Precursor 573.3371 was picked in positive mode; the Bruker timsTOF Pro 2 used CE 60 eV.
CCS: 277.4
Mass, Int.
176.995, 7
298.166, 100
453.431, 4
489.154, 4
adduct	[2M+Na]+
neutral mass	275.1746
formula	C14H21N5O
